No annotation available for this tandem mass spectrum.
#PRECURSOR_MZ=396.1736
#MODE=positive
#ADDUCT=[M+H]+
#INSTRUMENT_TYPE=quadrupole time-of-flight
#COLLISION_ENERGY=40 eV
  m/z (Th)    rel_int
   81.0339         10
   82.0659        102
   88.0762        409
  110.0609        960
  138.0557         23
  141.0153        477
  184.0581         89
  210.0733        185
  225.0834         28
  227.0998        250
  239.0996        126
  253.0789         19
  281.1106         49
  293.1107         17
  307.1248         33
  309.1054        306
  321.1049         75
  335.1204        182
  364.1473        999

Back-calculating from [M+H]+, 396.1736 - 1.0073 yields a neutral mass of 395.1663 Da.
There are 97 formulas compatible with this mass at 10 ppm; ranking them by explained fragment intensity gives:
C14H21N9O5 -0.6 ppm, 100%
C19H23F2N3O4 +1.7 ppm, 100%
C13H25N5O9 +2.8 ppm, 100%
Both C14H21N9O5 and C19H23F2N3O4 rationalize the MS/MS pattern to the same extent, and the correct formula is C19H23F2N3O4 (+1.7 ppm, RDBE 9).
Subformula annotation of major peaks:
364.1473 C18H20F2N3O3+, loss of methanol (CH4O)
335.1204 C17H17F2N2O3+, loss of C2H7NO
309.1054 C15H15F2N2O3+, loss of C4H9NO
227.0998 C11H13F2N2O+, loss of C8H11NO3
210.0733 C11H10F2NO+, loss of C8H14N2O3
141.0153 C7H3F2O+, loss of C12H21N3O3
88.0762 C4H10NO+, loss of C15H14F2N2O3
Putative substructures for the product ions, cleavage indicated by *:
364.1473 *CCN1CC(C(=O)N2CCN(C(=O)c3c(F)cccc3F)CC2)CC1=O
309.1054 *C(=O)CC(*)C(=O)N1CCN(C(=O)c2c(F)cccc2F)CC1
227.0998 *N1CCN(C(=O)c2c(F)cccc2F)CC1
210.0733 *CCN(CC*)C(=O)c1c(F)cccc1F
We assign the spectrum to 4-[4-(2,6-difluorobenzoyl)piperazine-1-carbonyl]-1-(2-methoxyethyl)pyrrolidin-2-one, formula C19H23F2N3O4, SMILES COCCN1CC(C(=O)N2CCN(C(=O)c3c(F)cccc3F)CC2)CC1=O.
